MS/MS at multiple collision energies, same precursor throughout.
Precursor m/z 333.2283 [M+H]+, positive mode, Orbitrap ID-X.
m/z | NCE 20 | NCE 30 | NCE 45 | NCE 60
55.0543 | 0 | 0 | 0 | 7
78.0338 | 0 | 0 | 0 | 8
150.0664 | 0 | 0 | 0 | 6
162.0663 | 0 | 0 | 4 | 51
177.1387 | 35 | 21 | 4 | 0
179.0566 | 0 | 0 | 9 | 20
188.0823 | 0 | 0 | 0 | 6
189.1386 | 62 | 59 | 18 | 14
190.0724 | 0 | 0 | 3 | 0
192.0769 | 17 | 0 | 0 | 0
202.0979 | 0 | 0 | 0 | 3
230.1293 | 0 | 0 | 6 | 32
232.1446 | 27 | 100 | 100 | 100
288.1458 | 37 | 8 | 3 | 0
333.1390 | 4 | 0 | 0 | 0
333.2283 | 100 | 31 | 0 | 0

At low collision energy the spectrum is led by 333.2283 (C18H29N4O2+); at high energy, 232.1446 (C13H18N3O+) takes over.
{"fragments": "232.1446 C13H18N3O+; 230.1293 C13H16N3O+; 189.1386 C12H17N2+; 177.1387 C11H17N2+; 162.0663 C8H8N3O+", "formula": "C18H28N4O2", "smiles": "CC1CCN(c2ccc(CNC(=O)N3CCC(O)CC3)cn2)CC1"}
